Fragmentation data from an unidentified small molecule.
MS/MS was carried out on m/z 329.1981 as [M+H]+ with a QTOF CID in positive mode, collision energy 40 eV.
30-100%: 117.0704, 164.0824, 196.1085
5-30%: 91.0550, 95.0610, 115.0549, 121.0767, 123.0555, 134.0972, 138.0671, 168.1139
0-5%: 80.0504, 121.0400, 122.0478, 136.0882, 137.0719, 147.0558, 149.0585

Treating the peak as [M+H]+ leaves a neutral of 329.1981 - 1.0073 = 328.1908 Da.
Neutral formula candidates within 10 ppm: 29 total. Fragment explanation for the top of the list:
C15H25FN4O3 -0.7 ppm, 95%
C18H24N4O2 +2.7 ppm, 100%
C13H25ClN8 +5.3 ppm, 94%
C11H21FN10O +7.4 ppm, 100%
C15H28N4O2S -7.5 ppm, 95%
Parsimony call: C18H24N4O2 (+2.7 ppm, RDBE 9) beats C11H21FN10O, which covers the fragments equally but needs more heteroatom kinds.
Fragment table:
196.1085 C9H14N3O2+, loss of C9H11N
164.0824 C8H10N3O+, loss of C10H15NO
134.0972 C9H12N+, loss of C9H13N3O2
117.0704 C9H9+, loss of C9H16N4O2
91.0550 C7H7+, loss of C11H18N4O2; benzyl/tropylium
Structural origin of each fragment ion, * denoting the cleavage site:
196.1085 *C(=O)Nc1c(C)nn(CCOC)c1C
164.0824 *CCn1nc(C)c(NC(*)=O)c1C
134.0972 *NC1CC1c1ccccc1
117.0704 *C1CC1c1ccccc1
Answer: C18H24N4O2, COCCn1nc(C)c(NC(=O)NC2CC2c2ccccc2)c1C
